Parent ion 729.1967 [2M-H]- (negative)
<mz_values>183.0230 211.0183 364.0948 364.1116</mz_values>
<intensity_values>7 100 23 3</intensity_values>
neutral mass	365.1021
formula	C14H18F3N3O3S
fragments	364.0948 C14H17F3N3O3S-; 211.0183 C8H7N2O3S-; 183.0230 C7H7N2O2S-
name	N-[(3-sulfamoylphenyl)methyl]-4-(trifluoromethyl)piperidine-1-carboxamide
smiles	NS(=O)(=O)c1cccc(CNC(=O)N2CCC(C(F)(F)F)CC2)c1
instrument	Bruker timsTOF Pro 2
collision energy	60 eV
ccs	239.9
